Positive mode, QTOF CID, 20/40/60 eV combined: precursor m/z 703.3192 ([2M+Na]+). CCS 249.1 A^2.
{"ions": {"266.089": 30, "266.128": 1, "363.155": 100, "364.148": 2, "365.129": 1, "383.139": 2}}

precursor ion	C34H40N12NaO4+
fragments	363.155 C17H20N6NaO2+
formula	C17H20N6O2
groups	amide, alcohol, benzene ring, piperidine, pyrazole
name	1-(1H-indazole-7-carbonyl)-3-[(4-methyl-4H-1,2,4-triazol-3-yl)methyl]piperidin-3-ol
smiles	c12cccc(C(=O)N3CCCC(O)(Cc4nncn4C)C3)c1[nH]nc2
